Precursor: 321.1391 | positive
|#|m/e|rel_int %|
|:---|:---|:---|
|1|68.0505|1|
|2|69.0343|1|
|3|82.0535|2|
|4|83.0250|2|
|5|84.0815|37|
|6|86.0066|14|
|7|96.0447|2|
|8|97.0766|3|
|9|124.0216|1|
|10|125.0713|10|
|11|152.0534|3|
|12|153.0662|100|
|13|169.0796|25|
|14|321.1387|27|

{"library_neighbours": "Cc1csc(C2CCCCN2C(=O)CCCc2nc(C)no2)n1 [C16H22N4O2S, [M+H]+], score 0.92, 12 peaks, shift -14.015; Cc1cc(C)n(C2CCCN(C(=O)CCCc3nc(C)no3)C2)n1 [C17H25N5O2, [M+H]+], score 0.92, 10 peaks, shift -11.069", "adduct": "[M+H]+", "formula": "C15H20N4O2S", "smiles": "Cc1noc(CCCC(=O)N2CCCCC2c2nccs2)n1", "instrument": "Bruker timsTOF Pro 2", "collision_energy": "stepped 20/40/60 eV", "ccs": "167.9"}
